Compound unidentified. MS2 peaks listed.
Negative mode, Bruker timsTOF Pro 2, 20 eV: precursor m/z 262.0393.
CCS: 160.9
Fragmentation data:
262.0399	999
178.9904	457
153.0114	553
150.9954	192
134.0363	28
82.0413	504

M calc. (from [M-H]-): 262.0393 + 1.0073 = 263.0466 Da
Mass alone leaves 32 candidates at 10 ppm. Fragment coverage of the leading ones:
C7H7F2N5O4 -0.1 ppm, 100%
C12H10ClN3O2 +1.6 ppm, 100%
C7H11Cl2N7 +4.9 ppm, 100%
NOTE: C12H10ClN3O2 and C7H11Cl2N7 tie on coverage -> reporting C12H10ClN3O2 (+1.6 ppm, RDBE 9)
Subformula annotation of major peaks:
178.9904 C9H4ClO2-, loss of C3H5N3
153.0114 C8H6ClO-, loss of C4H3N3O
150.9954 C8H4ClO-, loss of C4H5N3O
82.0413 C3H4N3-, loss of C9H5ClO2
Parts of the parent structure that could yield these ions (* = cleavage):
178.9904 *C(=O)C1Cc2cc(Cl)ccc2O1
153.0114 *C1Cc2cc(Cl)ccc2O1
150.9954 *C1Cc2cc(Cl)ccc2O1
82.0413 *Nc1cn[nH]c1
Taken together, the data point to O=C(Nc1cn[nH]c1)C1Cc2cc(Cl)ccc2O1 (C12H10ClN3O2).
